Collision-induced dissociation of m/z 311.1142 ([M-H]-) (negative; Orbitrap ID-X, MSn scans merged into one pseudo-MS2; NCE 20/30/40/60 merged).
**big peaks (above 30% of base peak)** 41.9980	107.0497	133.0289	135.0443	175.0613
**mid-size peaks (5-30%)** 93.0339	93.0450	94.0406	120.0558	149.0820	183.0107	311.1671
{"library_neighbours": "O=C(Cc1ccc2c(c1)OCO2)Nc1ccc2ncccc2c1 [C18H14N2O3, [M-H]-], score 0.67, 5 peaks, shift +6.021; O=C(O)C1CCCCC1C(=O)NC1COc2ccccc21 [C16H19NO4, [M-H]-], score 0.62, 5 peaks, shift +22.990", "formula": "C16H16N4O3", "precursor_ion": "C16H15N4O3-", "fragments": "175.0613 C8H7N4O-, 133.0289 C8H5O2-, 107.0497 C7H7O-", "smiles": "O=C(Cc1ccc2c(c1)OCO2)N1CC(Nc2ccncn2)C1"}
